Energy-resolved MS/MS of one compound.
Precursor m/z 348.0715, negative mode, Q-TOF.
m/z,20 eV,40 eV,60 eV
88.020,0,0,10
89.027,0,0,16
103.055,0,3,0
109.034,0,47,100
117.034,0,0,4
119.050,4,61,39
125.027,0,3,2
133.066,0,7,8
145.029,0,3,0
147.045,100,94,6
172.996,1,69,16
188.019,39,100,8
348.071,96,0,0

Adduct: [M-H]-
Identify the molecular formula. C17H16FNO4S
What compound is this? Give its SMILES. CS(=O)(=O)c1ccc(NC(=O)C2COc3ccccc3C2)cc1F
